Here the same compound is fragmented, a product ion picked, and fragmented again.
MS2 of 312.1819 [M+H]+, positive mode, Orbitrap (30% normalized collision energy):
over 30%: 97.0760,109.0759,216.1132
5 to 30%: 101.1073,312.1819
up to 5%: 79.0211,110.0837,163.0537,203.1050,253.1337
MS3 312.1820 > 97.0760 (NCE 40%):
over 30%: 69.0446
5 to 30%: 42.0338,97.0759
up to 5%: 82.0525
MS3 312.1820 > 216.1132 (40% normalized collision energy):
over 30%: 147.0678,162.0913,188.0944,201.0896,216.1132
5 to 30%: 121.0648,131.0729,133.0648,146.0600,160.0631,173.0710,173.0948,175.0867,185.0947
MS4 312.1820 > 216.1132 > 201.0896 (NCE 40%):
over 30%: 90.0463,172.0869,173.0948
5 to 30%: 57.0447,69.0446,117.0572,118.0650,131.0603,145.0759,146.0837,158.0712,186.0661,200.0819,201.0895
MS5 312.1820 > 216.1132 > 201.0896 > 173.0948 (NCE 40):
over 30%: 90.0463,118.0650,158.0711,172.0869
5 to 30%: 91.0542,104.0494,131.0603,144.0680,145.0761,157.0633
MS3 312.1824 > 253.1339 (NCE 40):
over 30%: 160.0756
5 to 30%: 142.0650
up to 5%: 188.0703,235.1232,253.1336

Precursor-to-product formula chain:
C17H22N5O+ -(C12H13N3O)-> C5H9N2+
C17H22N5O+ -(C5H8N2)-> C12H14N3O+ -(CH3)-> C11H11N3O+ -(CO)-> C10H11N3+
FORMULA	C17H21N5O
SMILES	CCn1ccnc1CNc1ncc(-c2ccc(OC)cc2)n1C
